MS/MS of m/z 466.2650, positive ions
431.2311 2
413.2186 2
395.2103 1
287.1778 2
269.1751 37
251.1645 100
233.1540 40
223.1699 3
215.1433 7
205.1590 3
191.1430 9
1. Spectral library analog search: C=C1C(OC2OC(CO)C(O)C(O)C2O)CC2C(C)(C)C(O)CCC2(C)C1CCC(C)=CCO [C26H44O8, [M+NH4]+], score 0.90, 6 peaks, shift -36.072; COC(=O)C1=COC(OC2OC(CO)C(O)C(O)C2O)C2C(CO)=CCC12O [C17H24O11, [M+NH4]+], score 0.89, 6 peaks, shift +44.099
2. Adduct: [M+NH4]+
3. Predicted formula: C21H36O10
4. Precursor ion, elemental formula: C21H40NO10+
5. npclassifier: Terpenoids > Sesquiterpenoids > Guaiane sesquiterpenoids
6. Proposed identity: Atractyloside A
7. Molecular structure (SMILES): CC(C)(OC1OC(CO)C(O)C(O)C1O)C1CCC(O)(CO)C2CC(=O)C(C)(O)C2C1
8. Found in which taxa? Atractylodes lancea, Atractylodes japonica, Atractylodes macrocephala
9. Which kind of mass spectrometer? Orbitrap ID-X
10. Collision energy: NCE 15
